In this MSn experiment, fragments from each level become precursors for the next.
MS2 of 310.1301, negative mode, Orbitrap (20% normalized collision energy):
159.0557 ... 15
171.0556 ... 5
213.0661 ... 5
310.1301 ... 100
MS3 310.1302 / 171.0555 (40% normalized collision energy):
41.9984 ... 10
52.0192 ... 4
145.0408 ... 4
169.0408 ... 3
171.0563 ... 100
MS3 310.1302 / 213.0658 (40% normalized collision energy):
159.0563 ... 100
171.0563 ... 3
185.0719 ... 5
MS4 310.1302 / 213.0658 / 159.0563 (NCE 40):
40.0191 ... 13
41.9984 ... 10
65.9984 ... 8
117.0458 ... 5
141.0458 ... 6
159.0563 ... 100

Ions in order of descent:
C16H16N5O2-, minus C6H9N3O gives C10H7N2O-
Identify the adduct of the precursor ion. [M-H]-. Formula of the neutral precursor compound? C16H17N5O2. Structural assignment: Cn1cc(NC(=O)CCCc2nc(=O)c3ccccc3[nH]2)cn1.
